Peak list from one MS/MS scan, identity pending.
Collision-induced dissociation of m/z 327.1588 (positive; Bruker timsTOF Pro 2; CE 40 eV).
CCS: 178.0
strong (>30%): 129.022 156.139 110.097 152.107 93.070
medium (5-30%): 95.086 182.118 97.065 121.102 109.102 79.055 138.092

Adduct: [M+H]+
Formula: C15H23ClN4O2
Smiles: Cn1cc(Cl)c(CNC(=O)N2CCCC3(CCOCC3)C2)n1
Name: N-[(4-chloro-1-methyl-1H-pyrazol-3-yl)methyl]-9-oxa-2-azaspiro[5.5]undecane-2-carboxamide
